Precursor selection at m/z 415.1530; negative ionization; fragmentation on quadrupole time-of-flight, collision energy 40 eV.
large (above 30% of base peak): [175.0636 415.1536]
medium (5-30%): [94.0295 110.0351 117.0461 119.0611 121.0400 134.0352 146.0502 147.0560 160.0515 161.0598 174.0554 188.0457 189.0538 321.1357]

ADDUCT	[M-H]-
FORMULA	C22H20N6O3
SMILES	Cc1c(C(=O)NCc2cccnc2OCc2ccccc2)cnn1-c1ccc(=O)[nH]n1
